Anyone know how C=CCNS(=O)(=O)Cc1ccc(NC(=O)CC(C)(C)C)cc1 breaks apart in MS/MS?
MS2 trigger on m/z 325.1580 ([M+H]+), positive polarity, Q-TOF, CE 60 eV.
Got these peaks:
LARGE: 106.066 [C7H8N+]. MEDIUM: 77.039 [C6H5+]	79.055 [C6H7+]. SMALL: 105.070.
